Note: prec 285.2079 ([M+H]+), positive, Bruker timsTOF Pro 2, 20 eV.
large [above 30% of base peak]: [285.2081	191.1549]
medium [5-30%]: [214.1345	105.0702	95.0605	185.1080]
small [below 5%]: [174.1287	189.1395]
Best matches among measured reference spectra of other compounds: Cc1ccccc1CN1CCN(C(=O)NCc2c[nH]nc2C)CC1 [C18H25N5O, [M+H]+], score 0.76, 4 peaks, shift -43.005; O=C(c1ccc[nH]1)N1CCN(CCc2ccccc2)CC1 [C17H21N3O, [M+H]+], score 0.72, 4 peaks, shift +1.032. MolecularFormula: C17H24N4. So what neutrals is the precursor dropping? C4H9N (pyrrolidine) to 214.1345. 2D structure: Cc1n[nH]cc1CNCc1cccc(CN2CCCC2)c1.
